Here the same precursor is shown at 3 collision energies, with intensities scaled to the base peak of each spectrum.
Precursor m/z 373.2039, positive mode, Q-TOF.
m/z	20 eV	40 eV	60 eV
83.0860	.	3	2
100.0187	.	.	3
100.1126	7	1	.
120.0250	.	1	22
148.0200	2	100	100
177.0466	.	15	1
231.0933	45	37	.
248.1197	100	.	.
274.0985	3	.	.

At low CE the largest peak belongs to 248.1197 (C13H15FN3O+); by high CE, 148.0200 (C8H3FNO+) is largest.
- Give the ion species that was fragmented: [M+H]+
- Which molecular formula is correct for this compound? C20H25FN4O2
- Proposed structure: N#Cc1cc(C(=O)N2CCC(NC(=O)NC3CCCCC3)CC2)ccc1F
- What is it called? 3-[1-(3-cyano-4-fluorobenzoyl)piperidin-4-yl]-1-cyclohexylurea
